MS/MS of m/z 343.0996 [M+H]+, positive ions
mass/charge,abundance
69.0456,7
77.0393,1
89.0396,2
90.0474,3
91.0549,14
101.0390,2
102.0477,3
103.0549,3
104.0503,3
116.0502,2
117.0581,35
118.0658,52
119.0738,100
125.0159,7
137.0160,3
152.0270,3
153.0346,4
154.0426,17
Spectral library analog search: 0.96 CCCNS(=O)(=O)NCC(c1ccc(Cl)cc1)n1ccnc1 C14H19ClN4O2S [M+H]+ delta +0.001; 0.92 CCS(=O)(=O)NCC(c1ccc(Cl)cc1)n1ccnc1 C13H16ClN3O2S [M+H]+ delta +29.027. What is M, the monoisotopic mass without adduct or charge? 342.0917. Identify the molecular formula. C14H19ClN4O2S. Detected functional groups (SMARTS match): sulfonamide, benzene ring, imidazole, aryl chloride. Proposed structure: CC(C)NS(=O)(=O)NCC(c1ccc(Cl)cc1)n1ccnc1. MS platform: Bruker timsTOF Pro 2. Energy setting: 60 eV. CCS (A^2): 181.3.
